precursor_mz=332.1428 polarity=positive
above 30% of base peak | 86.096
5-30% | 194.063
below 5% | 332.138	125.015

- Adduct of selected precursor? [M+H]+
- exact_mass_neutral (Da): 331.1354
- Molecular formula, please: C17H21N3O2S
- functional_groups: amide; tertiary amine; furan; thiophene
- Write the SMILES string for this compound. CCN(CC)CC(=O)N1N=C(c2cccs2)CC1c1ccco1
- MS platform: Orbitrap ID-X
- CE: NCE 30
